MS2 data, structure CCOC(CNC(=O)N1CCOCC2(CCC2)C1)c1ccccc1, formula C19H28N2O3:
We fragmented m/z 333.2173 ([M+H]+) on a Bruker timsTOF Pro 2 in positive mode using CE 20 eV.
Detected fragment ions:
287.1757 999 C17H23N2O2+
142.1232 246 C8H16NO+
81.0709 124 C6H9+
168.1024 90 C9H14NO2+
333.2171 70 C19H29N2O3+
88.0402 34 C3H6NO2+
Ion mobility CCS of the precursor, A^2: 180.1
